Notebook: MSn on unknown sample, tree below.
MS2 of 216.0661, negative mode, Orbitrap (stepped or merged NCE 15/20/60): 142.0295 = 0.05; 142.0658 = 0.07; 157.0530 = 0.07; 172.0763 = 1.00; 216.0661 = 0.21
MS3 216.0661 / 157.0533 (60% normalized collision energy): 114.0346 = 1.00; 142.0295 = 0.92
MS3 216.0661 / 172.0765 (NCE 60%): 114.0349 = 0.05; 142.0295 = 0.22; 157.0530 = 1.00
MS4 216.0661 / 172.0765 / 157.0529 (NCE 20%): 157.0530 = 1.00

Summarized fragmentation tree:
C12H10NO3-, minus C2H3O2 gives C10H7NO-
C12H10NO3-, minus CO2 gives C11H10NO-, minus CH3 gives C10H7NO-
- Adduct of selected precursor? [M-H]-
- Candidate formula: C12H11NO3
- Identify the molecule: 6-methoxy-2-methylquinoline-4-carboxylic acid
- Output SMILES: COc1ccc2nc(C)cc(C(=O)O)c2c1
